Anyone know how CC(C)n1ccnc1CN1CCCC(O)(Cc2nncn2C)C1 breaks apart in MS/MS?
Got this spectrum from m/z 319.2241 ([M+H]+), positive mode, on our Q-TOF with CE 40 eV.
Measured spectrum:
# Mass | norm. int. | Annotation
81.045 | 62 | C4H5N2+
94.066 | 3 | C6H8N+
98.072 | 15 | C4H8N3+
108.081 | 4 | C7H10N+
110.072 | 6 | C5H8N3+
111.092 | 3 | C6H11N2+
112.076 | 52 | C6H10NO+
123.092 | 100 | C7H11N2+
148.087 | 8 | C8H10N3+
162.103 | 3 | C9H12N3+
166.098 | 14 | C8H12N3O+
178.098 | 9 | C9H12N3O+
191.130 | 35 | C10H15N4+
209.140 | 20 | C10H17N4O+
222.161 | 5 | C12H20N3O+
